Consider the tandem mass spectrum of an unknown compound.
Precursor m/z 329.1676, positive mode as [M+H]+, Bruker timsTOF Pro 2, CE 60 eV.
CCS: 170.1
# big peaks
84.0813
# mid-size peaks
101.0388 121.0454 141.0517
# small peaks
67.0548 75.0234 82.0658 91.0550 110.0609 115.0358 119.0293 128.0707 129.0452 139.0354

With [M+H]+ as the ion type, we get M = 329.1676 - 1.0073 = 328.1603.
Of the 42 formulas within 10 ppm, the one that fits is C16H22F2N2O3 (+1.4 ppm, RDBE 6).
Reading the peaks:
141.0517 C8H7F2+, loss of C8H16N2O3
121.0454 C8H6F+, loss of C8H17FN2O3
115.0358 C6H5F2+, loss of C10H18N2O3
101.0388 C8H5+, loss of C8H18F2N2O3
84.0813 C5H10N+, loss of C11H13F2NO3; tetrahydropyridinium (piperidine type)
82.0658 C5H8N+, loss of C11H15F2NO3
Which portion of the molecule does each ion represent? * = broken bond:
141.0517 *C(C)c1cccc(F)c1F
115.0358 *c1cccc(F)c1F
84.0813 *C1CCCN(*)C1
82.0658 *C1CCCN(*)C1
Note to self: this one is CC(NC(=O)N1CCCC(OCCO)C1)c1cccc(F)c1F, C16H22F2N2O3.
Can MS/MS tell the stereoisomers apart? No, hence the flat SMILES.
